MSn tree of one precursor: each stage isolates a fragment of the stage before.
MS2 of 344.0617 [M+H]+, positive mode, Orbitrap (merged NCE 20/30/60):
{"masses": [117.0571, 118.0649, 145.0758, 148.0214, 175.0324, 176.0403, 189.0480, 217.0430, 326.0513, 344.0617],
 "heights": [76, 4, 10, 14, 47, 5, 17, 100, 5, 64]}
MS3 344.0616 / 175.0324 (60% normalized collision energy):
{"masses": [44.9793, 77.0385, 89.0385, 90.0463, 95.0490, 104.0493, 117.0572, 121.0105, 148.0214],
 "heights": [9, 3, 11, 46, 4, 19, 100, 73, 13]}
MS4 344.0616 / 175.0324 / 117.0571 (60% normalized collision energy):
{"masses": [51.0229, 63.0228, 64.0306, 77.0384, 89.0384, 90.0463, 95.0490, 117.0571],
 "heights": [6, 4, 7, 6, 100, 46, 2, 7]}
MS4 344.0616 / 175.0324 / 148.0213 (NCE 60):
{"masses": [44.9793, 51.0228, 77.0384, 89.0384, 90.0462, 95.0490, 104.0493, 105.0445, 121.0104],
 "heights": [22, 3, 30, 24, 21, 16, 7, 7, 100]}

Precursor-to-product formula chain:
C17H15ClN3OS+, minus C8H8ClNO gives C9H7N2S+, minus CNS gives C8H7N+
C17H15ClN3OS+, minus C8H8ClNO gives C9H7N2S+, minus CHN gives C8H6NS+
Formula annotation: C17H14ClN3OS. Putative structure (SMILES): O=C(CSc1ncc(-c2ccccc2)[nH]1)Nc1cccc(Cl)c1.
